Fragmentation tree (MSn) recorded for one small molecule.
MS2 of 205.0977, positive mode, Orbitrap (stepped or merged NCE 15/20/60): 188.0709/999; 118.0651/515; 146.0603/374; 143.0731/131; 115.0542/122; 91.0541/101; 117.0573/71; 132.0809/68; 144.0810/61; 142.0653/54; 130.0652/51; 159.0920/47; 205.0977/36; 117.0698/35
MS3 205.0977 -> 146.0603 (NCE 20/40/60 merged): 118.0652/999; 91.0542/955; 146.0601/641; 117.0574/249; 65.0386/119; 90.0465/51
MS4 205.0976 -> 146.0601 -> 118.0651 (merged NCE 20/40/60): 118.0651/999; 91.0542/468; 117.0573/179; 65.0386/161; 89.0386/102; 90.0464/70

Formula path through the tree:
C11H13N2O2+ -(C2H5NO)-> C9H8NO+ -(CO)-> C8H8N+
adduct	[M+H]+
formula	C11H12N2O2
name	tryptophan
smiles	NC(Cc1c[nH]c2ccccc12)C(=O)O
